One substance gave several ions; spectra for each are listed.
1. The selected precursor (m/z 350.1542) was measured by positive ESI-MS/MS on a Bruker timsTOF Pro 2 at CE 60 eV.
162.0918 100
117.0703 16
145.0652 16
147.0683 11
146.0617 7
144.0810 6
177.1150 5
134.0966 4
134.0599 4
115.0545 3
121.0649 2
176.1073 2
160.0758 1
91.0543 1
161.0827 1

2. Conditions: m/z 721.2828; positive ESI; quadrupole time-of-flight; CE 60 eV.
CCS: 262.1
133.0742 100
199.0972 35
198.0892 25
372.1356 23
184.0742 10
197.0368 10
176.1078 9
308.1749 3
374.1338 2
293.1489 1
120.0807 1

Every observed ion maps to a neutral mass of 349.1469 from 350.1542 as [M+H]+, 349.1468 from 721.2828 as [2M+Na]+.
Question: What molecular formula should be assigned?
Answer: C17H23N3O3S
Question: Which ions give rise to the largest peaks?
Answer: from the [M+H]+ precursor, 162.0918 C10H12NO+, 147.0683 C9H9NO+, 146.0617 C9H8NO+, 145.0652 C10H9O+, 117.0703 C9H9+
Question: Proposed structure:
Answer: COc1ccc(C)c2c1N(S(=O)(=O)c1cn(C(C)C)cn1)CCC2
